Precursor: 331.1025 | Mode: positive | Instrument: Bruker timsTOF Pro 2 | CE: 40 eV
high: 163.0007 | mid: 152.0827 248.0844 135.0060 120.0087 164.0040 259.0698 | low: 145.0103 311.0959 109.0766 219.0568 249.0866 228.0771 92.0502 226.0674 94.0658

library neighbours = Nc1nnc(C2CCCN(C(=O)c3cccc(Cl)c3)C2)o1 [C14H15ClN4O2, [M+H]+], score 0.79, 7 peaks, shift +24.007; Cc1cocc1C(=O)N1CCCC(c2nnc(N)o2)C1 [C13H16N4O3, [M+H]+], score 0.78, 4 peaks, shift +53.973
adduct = [M+H]+
candidate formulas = C13H22ClF2O3P (-3.3 ppm), C13H13F3N4O3 (+3.8 ppm), C12H15FN4O6 (-7.1 ppm), C10H15ClF4N6 (-9.3 ppm), C11H13ClF2N8 (+9.8 ppm); 74 CHNOPSFCl formulas within 10 ppm
formula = C13H13F3N4O3
fragments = 311.0959 C13H13F2N4O3+, 163.0007 C6H2F3O2+, 135.0060 C5H2F3O+, 109.0766 C6H9N2+
smiles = Nc1nnc(C2CCCN(C(=O)c3ccoc3C(F)(F)F)C2)o1
